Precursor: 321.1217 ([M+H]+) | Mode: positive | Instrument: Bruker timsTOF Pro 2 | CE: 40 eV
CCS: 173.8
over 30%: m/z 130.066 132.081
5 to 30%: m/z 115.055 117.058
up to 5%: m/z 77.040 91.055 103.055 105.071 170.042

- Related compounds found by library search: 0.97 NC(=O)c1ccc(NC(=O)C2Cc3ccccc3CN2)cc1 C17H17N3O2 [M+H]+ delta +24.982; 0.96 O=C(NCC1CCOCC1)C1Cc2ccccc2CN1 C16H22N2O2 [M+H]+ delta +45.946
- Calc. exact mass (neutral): 320.1136
- Possible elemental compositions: C17H15F3N2O (+2.4 ppm), C8H22Cl2N6O3 (+4.3 ppm), C13H22FN2O2PS (+6.4 ppm), C12H24ClF2O3P (+7.7 ppm), C8H19ClF2N6O3 (-9.7 ppm); 56 CHNOPSFCl formulas within 10 ppm
- Formula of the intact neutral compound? C17H15F3N2O
- Substructure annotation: amide; secondary amine; benzene ring; trifluoromethyl
- Deduced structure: O=C(Nc1cccc(C(F)(F)F)c1)C1Cc2ccccc2CN1
- Compound: N-[3-(trifluoromethyl)phenyl]-1,2,3,4-tetrahydroisoquinoline-3-carboxamide
